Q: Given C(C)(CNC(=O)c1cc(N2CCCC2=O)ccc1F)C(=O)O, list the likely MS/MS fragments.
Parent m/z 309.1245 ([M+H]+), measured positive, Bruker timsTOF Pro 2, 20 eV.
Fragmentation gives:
large (> 30 %): [206.0620 [C11H9FNO2+] / 291.1152 [C15H16FN2O3+]]
medium (5–30 %): [235.0888 [C12H12FN2O2+]]
small (≤ 5 %): [205.0761 / 224.0735 [C11H11FNO3+] / 263.1195 [C14H16FN2O2+] / 309.1237 [C15H18FN2O4+]]
